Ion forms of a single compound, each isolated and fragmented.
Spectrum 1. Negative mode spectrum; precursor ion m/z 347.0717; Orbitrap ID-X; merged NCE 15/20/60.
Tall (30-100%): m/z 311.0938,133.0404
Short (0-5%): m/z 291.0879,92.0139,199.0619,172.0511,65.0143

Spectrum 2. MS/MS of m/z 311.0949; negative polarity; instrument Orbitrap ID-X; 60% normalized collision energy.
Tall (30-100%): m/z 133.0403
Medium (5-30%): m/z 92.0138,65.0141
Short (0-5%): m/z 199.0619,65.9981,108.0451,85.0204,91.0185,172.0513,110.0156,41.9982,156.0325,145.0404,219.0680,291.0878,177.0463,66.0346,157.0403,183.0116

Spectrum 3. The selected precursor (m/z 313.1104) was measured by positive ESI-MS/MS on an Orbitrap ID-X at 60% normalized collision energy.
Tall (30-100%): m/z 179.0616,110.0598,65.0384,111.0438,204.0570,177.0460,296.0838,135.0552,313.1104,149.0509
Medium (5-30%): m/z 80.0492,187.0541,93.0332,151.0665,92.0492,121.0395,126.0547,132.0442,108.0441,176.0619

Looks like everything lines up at 312.1023 from 347.0717 as [M+Cl]-, 312.1022 from 311.0949 as [M-H]-, 312.1031 from 313.1104 as [M+H]+ neutral.
Formula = C16H13FN4O2
Fragments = from the [M+H]+ precursor, 296.0838 C16H11FN3O2+; 204.0570 C10H7FN3O+; 110.0598 C6H8NO+; 80.0492 C5H6N+; 65.0384 C5H5+
Smiles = Oc1cccc(Nc2ncc(F)c(Nc3cccc(O)c3)n2)c1
